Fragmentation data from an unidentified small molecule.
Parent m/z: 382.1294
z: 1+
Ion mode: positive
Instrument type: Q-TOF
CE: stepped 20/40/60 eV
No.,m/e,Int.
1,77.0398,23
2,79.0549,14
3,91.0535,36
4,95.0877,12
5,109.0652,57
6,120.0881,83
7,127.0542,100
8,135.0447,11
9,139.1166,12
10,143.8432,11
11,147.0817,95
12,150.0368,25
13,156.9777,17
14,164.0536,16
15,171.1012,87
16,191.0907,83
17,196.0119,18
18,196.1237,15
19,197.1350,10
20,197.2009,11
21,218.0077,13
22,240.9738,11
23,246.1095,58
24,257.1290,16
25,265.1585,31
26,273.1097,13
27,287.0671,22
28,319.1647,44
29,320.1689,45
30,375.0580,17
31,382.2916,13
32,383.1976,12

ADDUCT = [M+H]+
NEUTRAL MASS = 381.1210
PRECURSOR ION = C19H22F2NO3S+
FRAGMENTS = 218.0077 C8H6F2NO2S+; 127.0542 C10H7+; 91.0535 C7H7+
DIAGNOSTIC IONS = 91.0535 = benzyl/tropylium
FORMULA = C19H21F2NO3S
RDBE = 9
GROUPS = sulfonamide; benzene ring; aryl fluoride
SMILES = CCN(Cc1c(F)cccc1F)S(=O)(=O)CCc1ccc2c(c1)CCO2
